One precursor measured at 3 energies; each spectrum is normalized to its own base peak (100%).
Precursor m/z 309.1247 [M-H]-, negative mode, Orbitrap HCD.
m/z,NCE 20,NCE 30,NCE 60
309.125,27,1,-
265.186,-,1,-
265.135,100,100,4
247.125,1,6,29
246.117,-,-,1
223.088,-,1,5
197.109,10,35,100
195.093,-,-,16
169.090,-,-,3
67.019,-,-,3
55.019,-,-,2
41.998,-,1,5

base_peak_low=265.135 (C17H17N2O-); base_peak_high=197.109 (C13H13N2-)
{"formula": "C18H18N2O3", "smiles": "Cc1ccc(Cc2ccccn2)cc1NC(=O)C1(C(=O)O)CC1"}
